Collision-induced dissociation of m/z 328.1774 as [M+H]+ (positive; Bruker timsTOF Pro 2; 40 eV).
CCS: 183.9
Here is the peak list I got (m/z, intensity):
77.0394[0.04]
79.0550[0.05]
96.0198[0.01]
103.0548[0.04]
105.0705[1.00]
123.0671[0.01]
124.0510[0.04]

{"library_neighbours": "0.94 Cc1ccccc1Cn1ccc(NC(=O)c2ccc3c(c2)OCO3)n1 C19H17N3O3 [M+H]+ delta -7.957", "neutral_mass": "327.1695", "formula": "C17H21N5O2", "fragments": "105.0705 C8H9+, 79.0550 C6H7+, 77.0394 C6H5+", "diagnostic_ions": "77.0394 = phenyl", "groups": "amide, lactam, benzene ring", "smiles": "CCn1ncc(C(=O)NC2CCN(Cc3ccc(C)cc3)C2=O)n1"}
